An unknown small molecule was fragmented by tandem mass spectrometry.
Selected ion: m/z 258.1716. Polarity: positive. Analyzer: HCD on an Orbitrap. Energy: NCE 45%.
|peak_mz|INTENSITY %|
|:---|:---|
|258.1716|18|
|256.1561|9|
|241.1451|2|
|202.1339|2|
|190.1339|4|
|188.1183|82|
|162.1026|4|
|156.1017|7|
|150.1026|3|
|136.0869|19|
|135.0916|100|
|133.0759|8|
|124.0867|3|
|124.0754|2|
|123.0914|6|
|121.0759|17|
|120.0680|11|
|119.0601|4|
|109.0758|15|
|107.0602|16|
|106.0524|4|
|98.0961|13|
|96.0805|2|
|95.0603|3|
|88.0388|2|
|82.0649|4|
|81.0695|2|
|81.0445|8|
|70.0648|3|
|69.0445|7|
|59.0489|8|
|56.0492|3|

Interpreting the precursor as [M+H]+ gives M = 258.1716 - 1.0073, i.e. 257.1643 Da.
Considering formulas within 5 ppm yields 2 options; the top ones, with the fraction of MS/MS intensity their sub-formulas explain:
C14H19N5 +1.1 ppm, 95%
C11H20FN5O -3.4 ppm, 70%
Final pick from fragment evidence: C14H19N5, at +1.1 ppm, RDBE 8.
Here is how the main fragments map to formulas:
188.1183 C11H14N3+, loss of C3H6N2
136.0869 C7H10N3+, loss of C7H10N2
135.0916 C8H11N2+, loss of C6H9N3
121.0759 C7H9N2+, loss of C7H11N3
107.0602 C6H7N2+, loss of C8H13N3
Which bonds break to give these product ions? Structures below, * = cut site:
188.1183 *C1CCN(c2nc(C)cnc2C)CC1
135.0916 *CCC(CC*)c1ncc[nH]1
107.0602 *c1nc(C)cnc1C
Verdict: C1CN(c2nc(C)cnc2C)CCC1c1ncc[nH]1 (formula C14H19N5).
